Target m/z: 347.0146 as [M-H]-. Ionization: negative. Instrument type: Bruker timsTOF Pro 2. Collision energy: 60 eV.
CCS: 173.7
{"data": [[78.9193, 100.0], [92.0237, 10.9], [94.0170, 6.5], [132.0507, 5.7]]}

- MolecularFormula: C14H13BrN4O2
- functional_groups: amide, lactam, benzene ring, piperazine, pyrazole, aryl bromide
- 2D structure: c1(Br)ccccc1C1C(=O)NCCN1C(=O)c1cn[nH]c1
